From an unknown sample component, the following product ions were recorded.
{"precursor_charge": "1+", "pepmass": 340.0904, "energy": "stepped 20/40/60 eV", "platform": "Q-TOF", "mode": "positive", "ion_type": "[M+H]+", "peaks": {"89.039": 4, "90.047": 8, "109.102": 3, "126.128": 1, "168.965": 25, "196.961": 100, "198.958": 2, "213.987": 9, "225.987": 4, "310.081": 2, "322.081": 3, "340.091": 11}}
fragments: 213.987 C8H9BrNO+, 196.961 C8H6BrO+, 168.965 C7H6Br+, 90.047 C7H6+, 89.039 C7H5+
formula: C16H22BrNO2
smiles: Cc1ccc(Br)c(C(=O)NCCC2CCOC(C)C2)c1
name: 2-bromo-5-methyl-N-[2-(2-methyloxan-4-yl)ethyl]benzamide
